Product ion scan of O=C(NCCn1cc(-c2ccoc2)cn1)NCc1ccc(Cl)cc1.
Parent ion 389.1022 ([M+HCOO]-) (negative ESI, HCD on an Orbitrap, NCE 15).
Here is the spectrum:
+++ (over 30%): m/z 44.9977
++ (5 to 30%): m/z 133.0402 [C7H5N2O-] 343.0969 [C17H16ClN4O2-] 389.1030
+ (up to 5%): m/z 209.0482 [C10H10ClN2O-]
